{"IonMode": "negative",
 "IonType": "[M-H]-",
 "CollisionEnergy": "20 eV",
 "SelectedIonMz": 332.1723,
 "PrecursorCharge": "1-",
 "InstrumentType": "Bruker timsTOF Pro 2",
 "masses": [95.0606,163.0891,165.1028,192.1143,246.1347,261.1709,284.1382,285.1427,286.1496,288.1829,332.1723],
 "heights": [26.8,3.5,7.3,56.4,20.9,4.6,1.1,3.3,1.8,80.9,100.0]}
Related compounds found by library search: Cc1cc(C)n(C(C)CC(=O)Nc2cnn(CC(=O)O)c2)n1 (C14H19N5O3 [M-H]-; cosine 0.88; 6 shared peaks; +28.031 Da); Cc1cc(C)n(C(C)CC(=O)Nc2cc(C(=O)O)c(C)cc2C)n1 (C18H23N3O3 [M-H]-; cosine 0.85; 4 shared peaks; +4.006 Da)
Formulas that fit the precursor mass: C14H25F2N5S (-0.9 ppm), C16H23N5O3 (-1.5 ppm), C8H25ClFN9O2 (-2.4 ppm), C11H26F3N5OS (-4.3 ppm); 24 CHNOPSFCl formulas within 10 ppm
Molecular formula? C16H23N5O3
Identify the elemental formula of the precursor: C16H22N5O3-
Identify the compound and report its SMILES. Cc1cc(C)n(C(C)CC(=O)Nc2cnn(C(C)(C)C(=O)O)c2)n1
Identify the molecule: 2-{4-[3-(3,5-dimethyl-1H-pyrazol-1-yl)butanamido]-1H-pyrazol-1-yl}-2-methylpropanoic acid
